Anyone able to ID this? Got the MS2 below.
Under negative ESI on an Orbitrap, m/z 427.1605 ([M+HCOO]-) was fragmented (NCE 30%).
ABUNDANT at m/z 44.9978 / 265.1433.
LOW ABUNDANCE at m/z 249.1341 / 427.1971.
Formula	C19H26O8
Groups	ester; alcohol; epoxide
Smiles	CC(=O)OCC12CC(OC(C)=O)C(C)=CC1OC1C(O)C(O)C2(C)C12CO2
Main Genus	Magnolia
